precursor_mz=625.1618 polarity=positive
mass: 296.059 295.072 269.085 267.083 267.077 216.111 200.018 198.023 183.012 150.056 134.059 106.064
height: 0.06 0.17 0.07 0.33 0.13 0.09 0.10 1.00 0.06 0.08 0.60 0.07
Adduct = [2M+H]+
Formula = C13H16N2O5S
Precursor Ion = C26H33N4O10S2+
Groups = carboxylic acid; amide; sulfonamide; benzene ring; pyrrolidine
Name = 1-(3-carbamoyl-4-methylbenzenesulfonyl)pyrrolidine-3-carboxylic acid
Smiles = Cc1ccc(S(=O)(=O)N2CCC(C(=O)O)C2)cc1C(N)=O
Instrument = Bruker timsTOF Pro 2
Collision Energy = 60 eV
Ccs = 225.3
